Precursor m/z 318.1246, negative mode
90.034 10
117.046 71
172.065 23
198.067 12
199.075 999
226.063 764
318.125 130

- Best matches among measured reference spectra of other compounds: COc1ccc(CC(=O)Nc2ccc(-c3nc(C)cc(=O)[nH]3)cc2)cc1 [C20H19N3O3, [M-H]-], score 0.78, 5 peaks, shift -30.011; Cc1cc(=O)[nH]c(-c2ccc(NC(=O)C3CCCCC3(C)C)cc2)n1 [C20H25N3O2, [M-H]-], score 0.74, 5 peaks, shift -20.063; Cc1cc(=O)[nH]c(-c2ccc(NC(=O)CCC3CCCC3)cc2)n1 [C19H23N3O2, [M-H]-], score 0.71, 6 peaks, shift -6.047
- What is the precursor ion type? [M-H]-
- Mass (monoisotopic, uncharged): 319.1321
- Possible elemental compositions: C19H17N3O2 (-0.6 ppm), C9H23F2N5OS2 (+2.1 ppm), C8H20ClF2N7O2 (-5.1 ppm), C11H18FN5O5 (+8.4 ppm); 44 CHNOPSFCl formulas within 10 ppm
- What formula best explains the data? C19H17N3O2
- Looking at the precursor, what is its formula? C19H16N3O2-
- Fragment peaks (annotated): 226.063 C12H8N3O2-
- Total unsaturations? 13
- Substructures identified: amide, benzene ring, pyrimidine
- Best-matching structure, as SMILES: c1(=O)cc(C)nc(-c2ccc(NC(=O)Cc3ccccc3)cc2)[nH]1
- Instrument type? Bruker timsTOF Pro 2
- Collision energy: 40 eV
- Collision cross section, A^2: 186.0
